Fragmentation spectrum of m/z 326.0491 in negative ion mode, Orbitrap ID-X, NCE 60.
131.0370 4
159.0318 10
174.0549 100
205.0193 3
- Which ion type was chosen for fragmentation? [M-H]-
- Formula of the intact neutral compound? C17H13NO4S
- Which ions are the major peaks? 174.0549 C10H8NO2-; 159.0318 C9H5NO2-; 131.0370 C8H5NO-
- Functional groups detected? carboxylic acid, benzene ring, pyridine
- Structure, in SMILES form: Cn1c(=O)c(Sc2ccccc2C(=O)O)c(O)c2ccccc21
